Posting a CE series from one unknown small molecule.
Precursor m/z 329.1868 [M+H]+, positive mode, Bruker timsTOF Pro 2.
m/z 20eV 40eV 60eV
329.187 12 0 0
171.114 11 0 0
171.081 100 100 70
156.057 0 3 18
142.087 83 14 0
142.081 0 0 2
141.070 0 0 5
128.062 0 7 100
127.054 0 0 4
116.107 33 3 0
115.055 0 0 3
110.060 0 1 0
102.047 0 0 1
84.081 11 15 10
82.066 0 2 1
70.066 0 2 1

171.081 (C12H11O+) is most intense at low collision energy but is overtaken by 128.062 (C10H8+) at high collision energy.
fragments: 171.114 C8H15N2O2+, 171.081 C12H11O+, 156.057 C11H8O+, 142.087 C7H12NO2+, 128.062 C10H8+, 116.107 C6H14NO+, 84.081 C5H10N+
formula: C19H24N2O3
smiles: COc1ccc2cc(CNC(=O)N3CCCC(OC)C3)ccc2c1
